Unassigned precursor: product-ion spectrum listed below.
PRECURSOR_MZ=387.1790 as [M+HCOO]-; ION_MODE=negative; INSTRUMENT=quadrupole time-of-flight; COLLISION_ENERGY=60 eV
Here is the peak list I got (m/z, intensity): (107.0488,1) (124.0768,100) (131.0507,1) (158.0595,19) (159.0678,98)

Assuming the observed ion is [M+HCOO]-, M is 387.1790 - 44.9982 = 342.1808 Da.
Elemental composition C17H22N6O2 (+1.1 ppm, RDBE 10), picked from 44 formulas within 10 ppm.
Can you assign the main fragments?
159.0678 C8H7N4-, loss of C10H16N2O4
124.0768 C7H10NO-, loss of C11H13N5O3
Matched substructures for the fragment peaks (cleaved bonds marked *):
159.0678 *Nc1ccc(-n2cccn2)nc1
Hence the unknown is CNC(=O)C1CCC(NC(=O)Nc2ccc(-n3cccn3)nc2)CC1, corresponding to C17H22N6O2.
